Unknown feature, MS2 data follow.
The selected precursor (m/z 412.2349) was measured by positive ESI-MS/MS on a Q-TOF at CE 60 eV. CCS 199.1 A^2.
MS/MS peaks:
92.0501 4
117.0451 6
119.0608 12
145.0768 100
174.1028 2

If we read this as [M+H]+, the neutral should be 412.2349 - 1.0073 = 411.2276 Da.
Accurate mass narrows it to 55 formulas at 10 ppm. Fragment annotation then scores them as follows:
C22H29N5O3 +1.4 ppm, 100%
C20H26FN9 -4.6 ppm, 100%
C22H29F4N3 -5.2 ppm, 100%
The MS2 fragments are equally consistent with C22H29N5O3 and with C20H26FN9; C22H29N5O3 is the formula (+1.4 ppm, RDBE 11).
Explaining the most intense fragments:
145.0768 C9H9N2+, loss of C13H21N3O3
119.0608 C7H7N2+, loss of C15H23N3O3
117.0451 C7H5N2+, loss of C15H25N3O3
Give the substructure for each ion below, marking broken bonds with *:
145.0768 *Cc1cn2c(C)cccc2n1
119.0608 *c1cn2c(*)cccc2n1
117.0451 *c1cn2c(*)cccc2n1
Note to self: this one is n1c(C2CCCO2)noc1C1(OCC)CCN(Cc2cn3c(C)cccc3n2)CC1, C22H29N5O3.
